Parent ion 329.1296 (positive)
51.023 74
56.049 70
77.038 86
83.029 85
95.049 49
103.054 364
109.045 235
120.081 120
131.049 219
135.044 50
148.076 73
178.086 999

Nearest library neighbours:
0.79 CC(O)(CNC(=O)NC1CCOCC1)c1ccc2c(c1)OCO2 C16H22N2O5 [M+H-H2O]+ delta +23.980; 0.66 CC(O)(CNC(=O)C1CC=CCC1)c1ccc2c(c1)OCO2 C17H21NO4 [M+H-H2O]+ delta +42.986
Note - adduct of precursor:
[M+H-H2O]+
Formulas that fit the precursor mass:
C18H19FN2O4 (0.0 ppm), C16H21F3N2OS (+0.6 ppm), C19H15FN6 (-3.9 ppm), C13H28ClO6P (+4.9 ppm); 41 CHNOPSFCl formulas within 5 ppm
Which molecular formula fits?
C18H19FN2O4
Enter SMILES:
CC(O)(CNC(=O)NCc1ccc(F)cc1)c1ccc2c(c1)OCO2
Instrument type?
Orbitrap ID-X, MSn scans merged into one pseudo-MS2
Collision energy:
stepped or merged NCE 20/30/40/60
